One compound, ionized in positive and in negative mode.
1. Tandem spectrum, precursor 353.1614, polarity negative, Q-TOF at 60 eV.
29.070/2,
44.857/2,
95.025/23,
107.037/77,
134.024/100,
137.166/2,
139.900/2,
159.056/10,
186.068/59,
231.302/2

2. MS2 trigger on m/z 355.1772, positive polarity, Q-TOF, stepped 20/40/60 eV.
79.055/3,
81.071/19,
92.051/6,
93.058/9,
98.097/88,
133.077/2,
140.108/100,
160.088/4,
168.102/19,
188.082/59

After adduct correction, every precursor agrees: 354.1687 from 353.1614 as [M-H]-, 354.1699 from 355.1772 as [M+H]+.
Elemental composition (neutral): C19H22N4O3. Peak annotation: from the [M+H]+ precursor, 188.082 C10H10N3O+, 168.102 C9H14NO2+, 140.108 C8H14NO+, 98.097 C6H12N+, 81.071 C6H9+. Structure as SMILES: CC(=O)NC(C(=O)Nc1ccc(Oc2cnccn2)cc1)C1CCCC1. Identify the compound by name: 2-cyclopentyl-2-acetamido-N-[4-(pyrazin-2-yloxy)phenyl]acetamide.
